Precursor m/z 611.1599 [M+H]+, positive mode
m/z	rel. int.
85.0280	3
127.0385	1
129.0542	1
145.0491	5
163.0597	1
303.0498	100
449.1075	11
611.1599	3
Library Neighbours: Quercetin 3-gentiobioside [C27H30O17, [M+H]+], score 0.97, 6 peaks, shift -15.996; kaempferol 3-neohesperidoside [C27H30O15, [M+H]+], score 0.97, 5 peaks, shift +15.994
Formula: C27H30O16
Class: Flavonoids
Np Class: Shikimates and Phenylpropanoids; Flavonoids; Flavonols
Smiles: CC1OC(Oc2cc(O)c3c(=O)c(O)c(-c4ccc(O)cc4)oc3c2O)C(O)C(OC2OC(CO)C(O)C(O)C2O)C1O
Name: Rhodiosin
Instrument: Orbitrap ID-X
Collision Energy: 15% (normalized)
